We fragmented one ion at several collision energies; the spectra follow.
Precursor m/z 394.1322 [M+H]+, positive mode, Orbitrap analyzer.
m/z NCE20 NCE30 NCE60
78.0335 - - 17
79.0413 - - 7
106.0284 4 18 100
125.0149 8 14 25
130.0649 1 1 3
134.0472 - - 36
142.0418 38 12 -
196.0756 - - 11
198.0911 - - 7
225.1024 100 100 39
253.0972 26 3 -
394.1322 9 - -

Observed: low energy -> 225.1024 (C14H13N2O+) base peak; high energy -> 106.0284 (C6H4NO+) base peak.
1. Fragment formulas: 253.0972 C15H13N2O2+; 225.1024 C14H13N2O+; 142.0418 C7H9ClN+; 125.0149 C7H6Cl+; 106.0284 C6H4NO+; 78.0335 C5H4N+
2. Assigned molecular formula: C22H20ClN3O2
3. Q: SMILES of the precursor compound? O=C(NC(Cc1ccccc1)C(=O)NCc1ccccc1Cl)c1cccnc1
